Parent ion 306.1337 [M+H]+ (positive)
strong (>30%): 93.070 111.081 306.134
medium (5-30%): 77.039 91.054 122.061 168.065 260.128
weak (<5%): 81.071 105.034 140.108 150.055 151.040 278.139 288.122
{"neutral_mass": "305.1263", "candidate_formulas": "C16H19NO5 (+0.3 ppm), C7H21F2N7S2 (-1.2 ppm), C11H22F3NO3S (-2.7 ppm); 31 CHNOPSFCl formulas within 10 ppm", "formula": "C16H19NO5", "smiles": "C12CCCC1C(C(=O)N1CCc3occc3C1C(=O)O)OC2", "instrument": "Bruker timsTOF Pro 2", "collision_energy": "20/40/60 eV combined", "ccs": "164.5"}
